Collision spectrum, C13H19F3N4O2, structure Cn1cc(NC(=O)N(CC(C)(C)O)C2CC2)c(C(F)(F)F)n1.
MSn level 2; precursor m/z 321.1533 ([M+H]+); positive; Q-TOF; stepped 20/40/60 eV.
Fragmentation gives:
strong (>30%): 112.113 [C7H14N+] 303.142 [C13H18F3N4O+]
medium (5-30%): 70.066 [C4H8N+] 172.033
weak (<5%): 82.066 [C5H8N+] 95.087 [C7H11+] 283.136 [C13H17F2N4O+]
CCS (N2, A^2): 168.2
